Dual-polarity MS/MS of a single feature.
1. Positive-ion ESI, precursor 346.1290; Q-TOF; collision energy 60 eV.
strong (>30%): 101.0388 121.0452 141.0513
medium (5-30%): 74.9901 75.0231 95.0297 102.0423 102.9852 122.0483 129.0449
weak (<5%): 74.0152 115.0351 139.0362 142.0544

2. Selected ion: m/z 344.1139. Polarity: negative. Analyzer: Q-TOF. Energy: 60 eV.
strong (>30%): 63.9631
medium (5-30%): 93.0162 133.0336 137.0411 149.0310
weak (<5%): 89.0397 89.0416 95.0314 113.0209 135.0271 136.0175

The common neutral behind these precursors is 345.1217 from 346.1290 as [M+H]+, 345.1212 from 344.1139 as [M-H]-.
Q: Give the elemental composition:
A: C16H21F2NO3S
Q: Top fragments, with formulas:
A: from the [M+H]+ precursor, 141.0513 C8H7F2+, 121.0452 C8H6F+, 102.9852 C3H3O2S+, 101.0388 C8H5+, 75.0231 C6H3+
Q: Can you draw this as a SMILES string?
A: CC(NC(=O)CCS(=O)(=O)C1CCCC1)c1ccc(F)cc1F
